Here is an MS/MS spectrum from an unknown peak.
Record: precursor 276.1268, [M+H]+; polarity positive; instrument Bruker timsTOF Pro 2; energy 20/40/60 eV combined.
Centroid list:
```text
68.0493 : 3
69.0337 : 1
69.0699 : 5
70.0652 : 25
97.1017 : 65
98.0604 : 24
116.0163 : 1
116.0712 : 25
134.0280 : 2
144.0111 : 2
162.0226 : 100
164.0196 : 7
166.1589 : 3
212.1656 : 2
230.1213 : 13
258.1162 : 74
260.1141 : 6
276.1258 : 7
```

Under [M+H]+, neutral M equals 276.1268 - 1.0073 = 275.1195 Da.
17 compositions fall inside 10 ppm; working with C12H21NO4S (+1.4 ppm; RDBE 3).
Here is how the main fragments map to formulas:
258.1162 C12H20NO3S+, loss of water (H2O)
230.1213 C11H20NO2S+, loss of formic acid (or H2O + CO) (CH2O2)
162.0226 C5H8NO3S+, loss of C7H14O
116.0712 C5H10NO2+, loss of C7H12O2S
98.0604 C5H8NO+, loss of C7H14O3S
97.1017 C7H13+, loss of C5H9NO4S
70.0652 C4H8N+, loss of C8H14O4S; pyrrolinium (proline/pyrrolidine immonium)
69.0699 C5H9+, loss of C7H13NO4S
Fragments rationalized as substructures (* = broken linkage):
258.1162 *C(=O)C1CCN(S(=O)(=O)CC2CCCCC2)C1
230.1213 *C1CCN(S(=O)(=O)CC2CCCCC2)C1
162.0226 *C(=O)C1CCN(S(*)(=O)=O)C1
116.0712 *N1CCC(C(=O)O)C1
We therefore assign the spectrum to O=C(O)C1CCN(S(=O)(=O)CC2CCCCC2)C1, a compound of formula C12H21NO4S.
